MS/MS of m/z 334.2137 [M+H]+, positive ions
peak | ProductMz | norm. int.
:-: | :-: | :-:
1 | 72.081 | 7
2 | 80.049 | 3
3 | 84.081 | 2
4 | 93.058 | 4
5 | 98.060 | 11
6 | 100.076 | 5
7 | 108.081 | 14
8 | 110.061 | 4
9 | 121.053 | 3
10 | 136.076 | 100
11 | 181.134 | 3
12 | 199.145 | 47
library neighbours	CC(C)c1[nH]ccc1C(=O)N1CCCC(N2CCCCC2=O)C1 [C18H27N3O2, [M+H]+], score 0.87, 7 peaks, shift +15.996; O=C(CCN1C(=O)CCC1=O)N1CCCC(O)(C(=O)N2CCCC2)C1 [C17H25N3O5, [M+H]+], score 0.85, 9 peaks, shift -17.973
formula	C18H27N3O3
smiles	CC(C)c1[nH]ccc1C(=O)N1CCCC(O)(C(=O)N2CCCC2)C1
instrument	Bruker timsTOF Pro 2
collision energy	40 eV
ccs	180.2
